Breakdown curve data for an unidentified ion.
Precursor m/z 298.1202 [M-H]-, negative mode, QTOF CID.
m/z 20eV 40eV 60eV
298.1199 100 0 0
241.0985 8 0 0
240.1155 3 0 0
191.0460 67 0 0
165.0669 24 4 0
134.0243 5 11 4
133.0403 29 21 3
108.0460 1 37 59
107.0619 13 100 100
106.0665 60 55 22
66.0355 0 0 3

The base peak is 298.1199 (C16H16N3O3-) when the collision energy is low and 107.0619 (C6H7N2-) when it is high.
fragments: 191.0460 C9H7N2O3-, 165.0669 C8H9N2O2-, 134.0243 C7H4NO2-, 133.0403 C7H5N2O-, 108.0460 C6H6NO-, 107.0619 C6H7N2-, 106.0665 C7H8N-
formula: C16H17N3O3
smiles: NC(=O)COc1cccc(NC(=O)c2cc[nH]c2C2CC2)c1
name: N-[3-(carbamoylmethoxy)phenyl]-2-cyclopropyl-1H-pyrrole-3-carboxamide
